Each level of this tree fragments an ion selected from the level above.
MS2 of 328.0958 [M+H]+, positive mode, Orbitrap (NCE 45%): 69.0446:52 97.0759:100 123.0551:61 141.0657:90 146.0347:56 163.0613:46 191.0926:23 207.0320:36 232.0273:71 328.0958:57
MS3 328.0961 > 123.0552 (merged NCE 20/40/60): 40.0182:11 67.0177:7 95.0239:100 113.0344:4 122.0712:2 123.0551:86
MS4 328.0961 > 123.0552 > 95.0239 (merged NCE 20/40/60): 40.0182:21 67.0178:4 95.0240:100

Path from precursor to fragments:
C16H15ClN5O+ -(C10H8ClN3)-> C6H7N2O+ -(C2H4)-> C4H3N2O+
Give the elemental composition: C16H14ClN5O. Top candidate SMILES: CCn1ccc(C(=O)Nc2cnc(-c3cccc(Cl)c3)nc2)n1.
